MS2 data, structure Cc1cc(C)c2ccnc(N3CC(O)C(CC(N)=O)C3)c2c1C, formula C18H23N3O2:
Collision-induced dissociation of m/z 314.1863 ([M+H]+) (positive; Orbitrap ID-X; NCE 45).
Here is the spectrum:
# mass/charge, rel_int, assignment
314.1864, 10, C18H24N3O2+
237.1389, 49, C16H17N2+
229.1337, 12, C14H17N2O+
211.1231, 100, C14H15N2+
187.1231, 37, C12H15N2+
170.0966, 40, C12H12N+
110.0601, 14, C6H8NO+
84.0444, 10, C4H6NO+
